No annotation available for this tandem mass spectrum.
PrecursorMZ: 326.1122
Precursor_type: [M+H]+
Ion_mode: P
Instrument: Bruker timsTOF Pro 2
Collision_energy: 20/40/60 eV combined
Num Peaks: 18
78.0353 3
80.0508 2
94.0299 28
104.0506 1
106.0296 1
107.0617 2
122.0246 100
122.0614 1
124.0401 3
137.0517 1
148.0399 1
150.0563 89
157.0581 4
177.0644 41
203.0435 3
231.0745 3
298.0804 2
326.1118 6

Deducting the [M+H]+ adduct from the precursor gives 326.1122 - 1.0073 = 325.1049 Da.
Taking C15H14F3N3O2 from the 57 candidates at 10 ppm (+3.4 ppm error, RDBE 9).
So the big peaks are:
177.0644 C7H8F3N2+, loss of C8H7NO2
150.0563 C8H8NO2+, loss of C7H7F3N2
122.0246 C6H4NO2+, loss of C9H11F3N2
Fragment-to-structure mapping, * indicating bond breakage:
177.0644 *N(CC(F)(F)F)c1ccccn1
150.0563 *C(=O)c1cccnc1OCC
122.0246 *Oc1ncccc1C(*)=O
Candidate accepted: CCOc1ncccc1C(=O)N(CC(F)(F)F)c1ccccn1, C15H14F3N3O2.
Some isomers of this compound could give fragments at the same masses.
